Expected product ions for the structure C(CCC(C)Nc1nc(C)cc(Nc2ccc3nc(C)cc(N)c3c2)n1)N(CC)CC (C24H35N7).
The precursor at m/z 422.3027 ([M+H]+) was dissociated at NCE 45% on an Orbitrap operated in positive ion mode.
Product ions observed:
142.159[20] = C9H20N+
281.152[19] = C15H17N6+
349.214[100] = C20H25N6+
